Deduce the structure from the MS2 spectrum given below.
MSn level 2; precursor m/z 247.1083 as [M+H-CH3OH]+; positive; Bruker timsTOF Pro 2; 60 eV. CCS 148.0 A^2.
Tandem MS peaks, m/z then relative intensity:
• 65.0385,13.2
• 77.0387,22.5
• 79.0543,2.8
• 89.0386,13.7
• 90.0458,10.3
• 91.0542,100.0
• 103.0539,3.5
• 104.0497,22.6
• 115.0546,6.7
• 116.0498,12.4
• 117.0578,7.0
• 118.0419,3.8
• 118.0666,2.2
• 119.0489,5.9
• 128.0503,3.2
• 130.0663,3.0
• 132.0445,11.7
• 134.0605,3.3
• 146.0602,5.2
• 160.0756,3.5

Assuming [M+H-CH3OH]+, subtracting the adduct gives 247.1083 + 31.0189 = 278.1272 Da for the neutral.
19 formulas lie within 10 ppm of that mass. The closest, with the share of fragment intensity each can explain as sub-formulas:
C14H18N2O4 +2.1 ppm, 100%
C12H20F2N2OS +2.9 ppm, 77%
C8H19N6O3P +5.8 ppm, 100%
C12H15FN6O -6.8 ppm, 99%
Parsimony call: C14H18N2O4 (+2.1 ppm, RDBE 7) beats C8H19N6O3P, which covers the fragments equally but needs more heteroatom kinds.
Sub-formulas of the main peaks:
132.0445 C8H6NO+, loss of C5H9NO2
117.0578 C8H7N+, loss of C5H8NO3
116.0498 C8H6N+, loss of C5H9NO3
104.0497 C7H6N+, loss of C6H9NO3
91.0542 C7H7+, loss of C6H8N2O3; benzyl/tropylium
90.0458 C7H6+, loss of C6H9N2O3
89.0386 C7H5+, loss of C6H10N2O3
77.0387 C6H5+, loss of C7H10N2O3; phenyl
65.0385 C5H5+, loss of C8H10N2O3
Structure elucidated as COCc1ccccc1C(=O)N1CCOC(C(N)=O)C1; its formula is C14H18N2O4.
